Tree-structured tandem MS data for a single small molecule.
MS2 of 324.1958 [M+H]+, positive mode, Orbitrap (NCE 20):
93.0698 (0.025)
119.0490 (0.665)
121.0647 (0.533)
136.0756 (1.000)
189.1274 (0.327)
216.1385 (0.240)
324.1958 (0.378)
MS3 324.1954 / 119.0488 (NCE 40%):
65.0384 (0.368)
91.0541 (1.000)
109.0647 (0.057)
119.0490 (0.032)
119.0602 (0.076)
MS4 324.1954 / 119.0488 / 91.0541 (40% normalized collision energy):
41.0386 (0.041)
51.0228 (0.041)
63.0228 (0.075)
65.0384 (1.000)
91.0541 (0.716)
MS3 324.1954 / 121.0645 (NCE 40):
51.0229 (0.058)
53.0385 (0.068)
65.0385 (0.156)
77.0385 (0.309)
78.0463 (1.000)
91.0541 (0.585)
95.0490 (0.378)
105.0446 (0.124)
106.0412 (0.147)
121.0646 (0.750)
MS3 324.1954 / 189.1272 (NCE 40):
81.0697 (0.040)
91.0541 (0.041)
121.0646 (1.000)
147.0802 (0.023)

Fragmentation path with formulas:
C21H26NO2+, minus C13H19NO gives C8H7O+, minus CO gives C7H7+
C21H26NO2+, minus C13H17NO gives C8H9O+
C21H26NO2+, minus C8H9NO gives C13H17O+
- Molecular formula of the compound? C21H25NO2
- Inferred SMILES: COc1ccc(C2(CNC(=O)c3ccc(C)cc3)CCCC2)cc1
